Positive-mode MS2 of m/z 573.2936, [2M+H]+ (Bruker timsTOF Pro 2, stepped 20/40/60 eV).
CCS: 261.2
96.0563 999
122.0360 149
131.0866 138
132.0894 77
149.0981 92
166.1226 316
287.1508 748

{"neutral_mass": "286.1430", "formula": "C15H18N4O2", "smiles": "c1cnncc1NC(=O)NC(CCCO)c1ccccc1"}
